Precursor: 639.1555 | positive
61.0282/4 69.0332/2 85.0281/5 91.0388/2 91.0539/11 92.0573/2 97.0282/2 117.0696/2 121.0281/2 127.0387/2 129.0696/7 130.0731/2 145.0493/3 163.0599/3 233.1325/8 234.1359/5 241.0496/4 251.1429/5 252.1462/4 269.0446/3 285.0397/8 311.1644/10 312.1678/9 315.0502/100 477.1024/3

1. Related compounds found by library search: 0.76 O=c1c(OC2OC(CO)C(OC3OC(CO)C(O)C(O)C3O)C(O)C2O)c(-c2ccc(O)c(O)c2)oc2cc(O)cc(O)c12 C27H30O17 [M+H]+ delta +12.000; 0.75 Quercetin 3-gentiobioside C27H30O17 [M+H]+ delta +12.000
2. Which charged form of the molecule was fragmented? [M+H]+
3. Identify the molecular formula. C28H30O17
4. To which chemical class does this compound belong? Phenylpropanoids and polyketides > Flavonoids > Flavonoid glycosides
5. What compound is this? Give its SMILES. c1(OC2OC(CO)C(O)C(O)C2OC2OC(CO)C(O)C(O)C2O)c(-c2ccc(O)cc2)oc2cc3c(c(O)c2c1=O)OCO3
6. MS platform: Orbitrap ID-X
7. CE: NCE 15/20/60 merged
